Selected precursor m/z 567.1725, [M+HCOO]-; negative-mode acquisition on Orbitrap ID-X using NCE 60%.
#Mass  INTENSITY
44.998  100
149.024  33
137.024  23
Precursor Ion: C26H31O14-
Formula: C25H30O12
Rdbe: 11
Class: Tannins
Groups: ester, alcohol, methoxy, glycoside, benzene ring
Smiles: COC(=O)c1c(C)cc(OC(=O)c2c(C)cc(OC)cc2OC)cc1OC1OC(CO)C(O)C(O)C1O
